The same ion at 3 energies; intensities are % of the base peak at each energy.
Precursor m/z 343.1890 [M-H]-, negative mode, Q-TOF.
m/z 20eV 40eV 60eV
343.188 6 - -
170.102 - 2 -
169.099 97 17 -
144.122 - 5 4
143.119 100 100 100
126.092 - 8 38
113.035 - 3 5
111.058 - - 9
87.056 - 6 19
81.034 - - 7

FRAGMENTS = 169.099 C8H13N2O2-, 143.119 C7H15N2O-, 126.092 C7H12NO-, 87.056 C3H7N2O-
FORMULA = C17H24N6O2
NAME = N-tert-butyl-2-[({1-[(pyridin-2-yl)methyl]-1H-pyrazol-4-yl}carbamoyl)amino]propanamide
SMILES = c1nn(Cc2ccccn2)cc1NC(=O)NC(C)C(=O)NC(C)(C)C
